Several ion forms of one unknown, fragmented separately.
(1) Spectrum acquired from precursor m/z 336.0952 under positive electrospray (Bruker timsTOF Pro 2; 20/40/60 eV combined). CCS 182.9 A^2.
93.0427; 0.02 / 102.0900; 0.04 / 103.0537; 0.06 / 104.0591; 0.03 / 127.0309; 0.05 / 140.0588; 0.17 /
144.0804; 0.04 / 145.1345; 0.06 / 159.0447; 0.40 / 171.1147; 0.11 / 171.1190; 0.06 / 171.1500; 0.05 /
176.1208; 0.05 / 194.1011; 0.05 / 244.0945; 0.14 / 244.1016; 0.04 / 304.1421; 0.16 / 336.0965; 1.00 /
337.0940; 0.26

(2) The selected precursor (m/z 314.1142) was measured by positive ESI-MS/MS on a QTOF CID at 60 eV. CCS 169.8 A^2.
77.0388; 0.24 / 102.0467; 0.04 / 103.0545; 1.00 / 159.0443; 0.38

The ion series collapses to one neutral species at 313.1060 from 336.0952 as [M+Na]+; 313.1069 from 314.1142 as [M+H]+.
Q: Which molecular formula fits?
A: C16H15N3O4
Q: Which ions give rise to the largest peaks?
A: from the [M+Na]+ precursor, 159.0447 C10H7O2+; 140.0588 C6H8N2O2+; 103.0537 C8H7+
Q: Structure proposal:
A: Cc1cccc2cc(C(=O)N3CCOCC3c3ncon3)oc12
